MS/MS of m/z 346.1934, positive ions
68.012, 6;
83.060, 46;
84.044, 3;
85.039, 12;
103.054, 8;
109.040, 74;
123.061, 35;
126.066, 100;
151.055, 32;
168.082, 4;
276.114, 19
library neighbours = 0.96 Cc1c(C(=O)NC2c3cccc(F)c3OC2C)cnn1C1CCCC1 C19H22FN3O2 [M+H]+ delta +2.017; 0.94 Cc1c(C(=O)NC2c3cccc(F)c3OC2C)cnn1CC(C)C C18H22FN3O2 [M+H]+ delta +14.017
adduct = [M+H]+
formula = C19H24FN3O2
groups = amide; benzene ring; pyrazole; aryl fluoride
smiles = CCC(CC)n1ncc(C(=O)NC2c3cccc(F)c3OC2C)c1C
instrument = Bruker timsTOF Pro 2
collision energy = 40 eV
ccs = 191.2
